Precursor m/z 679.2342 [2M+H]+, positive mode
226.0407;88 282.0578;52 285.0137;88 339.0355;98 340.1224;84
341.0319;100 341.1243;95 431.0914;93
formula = C16H19ClFN3O2
fragments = 340.1224 C16H20ClFN3O2+; 226.0407 C12H5FN3O+
smiles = CCn1cc(CN(CCO)C(=O)Cc2c(F)cccc2Cl)cn1
instrument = Bruker timsTOF Pro 2
collision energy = 20/40/60 eV combined
ccs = 237.1
